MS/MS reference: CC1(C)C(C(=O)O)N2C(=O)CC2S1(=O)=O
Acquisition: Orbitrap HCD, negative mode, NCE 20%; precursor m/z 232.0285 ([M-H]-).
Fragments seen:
{"m_z": [232.028,188.039,160.038,140.072,96.082,90.986,63.962,43.019,41.003], "abundance": [6,55,34,100,12,3,14,26,7], "ann": ["C8H10NO5S-","C7H10NO3S-","","C7H10NO2-","C6H10N-","C2H3O2S-","O2S-","C2H3O-","C2HO-"]}
